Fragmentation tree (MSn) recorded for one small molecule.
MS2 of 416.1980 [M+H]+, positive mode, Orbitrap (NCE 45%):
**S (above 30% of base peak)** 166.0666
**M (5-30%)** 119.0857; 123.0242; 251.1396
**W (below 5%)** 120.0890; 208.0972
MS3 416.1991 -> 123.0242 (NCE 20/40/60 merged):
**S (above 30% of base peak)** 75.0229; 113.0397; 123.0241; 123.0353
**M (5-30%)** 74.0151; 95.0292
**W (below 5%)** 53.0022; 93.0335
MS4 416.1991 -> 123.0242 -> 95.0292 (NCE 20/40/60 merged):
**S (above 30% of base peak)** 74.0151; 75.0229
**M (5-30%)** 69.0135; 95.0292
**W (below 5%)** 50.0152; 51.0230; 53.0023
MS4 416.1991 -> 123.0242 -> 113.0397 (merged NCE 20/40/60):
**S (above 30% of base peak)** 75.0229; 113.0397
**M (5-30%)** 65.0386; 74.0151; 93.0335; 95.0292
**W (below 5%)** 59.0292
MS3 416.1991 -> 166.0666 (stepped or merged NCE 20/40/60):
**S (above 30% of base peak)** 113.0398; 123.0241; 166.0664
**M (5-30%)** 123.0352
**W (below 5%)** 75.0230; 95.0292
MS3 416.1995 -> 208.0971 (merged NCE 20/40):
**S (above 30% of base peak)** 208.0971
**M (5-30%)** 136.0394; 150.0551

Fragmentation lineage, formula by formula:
C22H27FN3O4+ -(C15H23N3O3)-> C7H4FO+ -(CO)-> C6H4F+
C22H27FN3O4+ -(C13H18N2O3)-> C9H9FNO+
C22H27FN3O4+ -(C11H13FN2O)-> C11H14NO3+
Predicted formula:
C22H26FN3O4
Chemical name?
Flesinoxan
Assigned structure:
O=C(NCCN1CCN(c2cccc3c2OCC(CO)O3)CC1)c1ccc(F)cc1
